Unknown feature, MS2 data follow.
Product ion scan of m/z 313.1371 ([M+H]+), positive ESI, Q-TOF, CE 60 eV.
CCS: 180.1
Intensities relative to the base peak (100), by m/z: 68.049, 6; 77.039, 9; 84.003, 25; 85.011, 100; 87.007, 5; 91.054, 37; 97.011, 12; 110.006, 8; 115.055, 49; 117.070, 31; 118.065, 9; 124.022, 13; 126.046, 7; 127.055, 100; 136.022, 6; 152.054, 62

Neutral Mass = 312.1296
Precursor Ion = C18H21N2OS+
Diagnostic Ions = 91.054 = benzyl/tropylium; 77.039 = phenyl
Formula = C18H20N2OS
Rdbe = 10
Groups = amide, benzene ring, thiazole
Smiles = CC(NC(=O)C1CC1c1ccccc1)c1csc(C2CC2)n1
